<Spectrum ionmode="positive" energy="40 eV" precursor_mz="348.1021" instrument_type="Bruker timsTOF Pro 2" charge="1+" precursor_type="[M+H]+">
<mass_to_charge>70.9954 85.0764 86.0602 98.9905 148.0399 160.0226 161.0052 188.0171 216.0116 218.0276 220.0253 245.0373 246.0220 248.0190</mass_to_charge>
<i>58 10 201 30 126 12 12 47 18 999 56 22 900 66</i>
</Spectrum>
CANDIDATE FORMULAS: C10H23Cl2N5O2S (-0.4 ppm), C16H17N3O4S (+2.4 ppm), C18H15F2NO4 (-6.0 ppm), C11H21ClF2N3O3P (-8.3 ppm), C19H11F2N5 (-9.9 ppm); 87 CHNOPSFCl formulas within 10 ppm
FORMULA: C16H17N3O4S
FRAGMENTS: 246.0220 C12H8NO3S+, 218.0276 C11H8NO2S+, 188.0171 C10H6NOS+, 86.0602 C4H8NO+
SMILES: NC(=O)CCCNC(=O)Cc1csc(-c2ccc3c(c2)OCO3)n1
